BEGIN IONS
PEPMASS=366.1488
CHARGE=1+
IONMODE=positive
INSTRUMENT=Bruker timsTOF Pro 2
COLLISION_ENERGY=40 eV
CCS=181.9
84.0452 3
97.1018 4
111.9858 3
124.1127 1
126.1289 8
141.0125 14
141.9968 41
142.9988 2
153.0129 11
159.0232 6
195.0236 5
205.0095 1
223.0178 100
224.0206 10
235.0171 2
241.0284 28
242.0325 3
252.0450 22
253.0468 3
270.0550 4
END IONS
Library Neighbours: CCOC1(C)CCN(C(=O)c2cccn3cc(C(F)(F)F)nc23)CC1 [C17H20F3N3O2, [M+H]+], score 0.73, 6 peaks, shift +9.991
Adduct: [M+H]+
Candidate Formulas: C13H26ClF2NO6 (-0.4 ppm), C17H23N3O4S (+1.6 ppm), C12H23F4N3O3S (+5.2 ppm), C17H20FN3O5 (+7.7 ppm); 82 CHNOPSFCl formulas within 10 ppm
Formula: C17H23N3O4S
Fragments: 252.0450 C10H10N3O3S+; 141.9968 C5H4NO2S+; 141.0125 C5H5N2OS+
Rdbe: 8
Smiles: C1C(=O)N(C2CCCCCC2)CC1C(=O)NCc1nc(C(=O)O)cs1
Name: 2-{[(1-cycloheptyl-5-oxopyrrolidin-3-yl)formamido]methyl}-1,3-thiazole-4-carboxylic acid
